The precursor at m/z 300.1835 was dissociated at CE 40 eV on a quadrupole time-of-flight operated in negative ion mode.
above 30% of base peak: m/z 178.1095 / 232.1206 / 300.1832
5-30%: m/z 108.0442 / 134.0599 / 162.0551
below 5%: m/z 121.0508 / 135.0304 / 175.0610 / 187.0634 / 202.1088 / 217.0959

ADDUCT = [M-H]-
CANDIDATE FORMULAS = C8H25ClFN9 (+0.8 ppm), C16H23N5O (+1.7 ppm), C16H31NS2 (+3.3 ppm), C10H25F2N5O3 (-5.9 ppm); 10 CHNOPSFCl formulas within 10 ppm
FORMULA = C16H23N5O
FRAGMENTS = 232.1206 C11H14N5O-, 187.0634 C9H7N4O-, 178.1095 C8H12N5-, 162.0551 C7H6N4O-, 108.0442 C6H6NO-
SMILES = O=C(Nc1cnc(N2CCNCC2)nc1)C1CC2CCCC21
